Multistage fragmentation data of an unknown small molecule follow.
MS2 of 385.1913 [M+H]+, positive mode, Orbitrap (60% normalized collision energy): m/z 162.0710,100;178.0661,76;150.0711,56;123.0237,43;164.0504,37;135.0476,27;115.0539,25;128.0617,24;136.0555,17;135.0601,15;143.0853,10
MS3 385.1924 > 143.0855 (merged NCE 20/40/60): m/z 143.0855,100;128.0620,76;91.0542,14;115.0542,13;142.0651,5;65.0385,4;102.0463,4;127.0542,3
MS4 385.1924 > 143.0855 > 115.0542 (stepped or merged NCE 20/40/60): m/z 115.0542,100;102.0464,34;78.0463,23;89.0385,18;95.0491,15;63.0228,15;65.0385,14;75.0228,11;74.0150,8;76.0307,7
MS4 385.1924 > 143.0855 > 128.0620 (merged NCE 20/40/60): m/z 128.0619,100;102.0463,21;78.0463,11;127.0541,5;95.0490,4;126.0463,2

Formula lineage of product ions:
C22H26FN2O3+ -(C11H15FN2O3)-> C11H11+ -(C2H4)-> C9H7+
C22H26FN2O3+ -(C11H15FN2O3)-> C11H11+ -(CH3)-> C10H8+
formula: C22H25FN2O3
smiles: O=C(NCC1(C(O)c2ccccc2)CC1)c1cc(F)ccc1N1CCOCC1
